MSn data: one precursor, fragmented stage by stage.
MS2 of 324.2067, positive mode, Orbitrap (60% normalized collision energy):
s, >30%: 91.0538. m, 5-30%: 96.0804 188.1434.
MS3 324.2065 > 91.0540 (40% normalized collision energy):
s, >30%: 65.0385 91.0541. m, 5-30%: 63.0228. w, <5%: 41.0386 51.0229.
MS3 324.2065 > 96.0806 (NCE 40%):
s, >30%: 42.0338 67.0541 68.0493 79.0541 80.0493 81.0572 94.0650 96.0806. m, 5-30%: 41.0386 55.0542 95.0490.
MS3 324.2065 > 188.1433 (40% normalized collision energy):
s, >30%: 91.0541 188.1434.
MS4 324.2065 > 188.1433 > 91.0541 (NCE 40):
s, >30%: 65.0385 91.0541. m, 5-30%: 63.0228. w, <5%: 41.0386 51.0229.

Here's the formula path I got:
C20H26N3O+ -(C13H19N3O)-> C7H7+
C20H26N3O+ -(C14H16N2O)-> C6H10N+
C20H26N3O+ -(C7H8N2O)-> C13H18N+ -(C6H11N)-> C7H7+
adduct: [M+H]+
formula: C20H25N3O
smiles: O=c1ccc(C2CC2)nn1CC1CCN(Cc2ccccc2)CC1
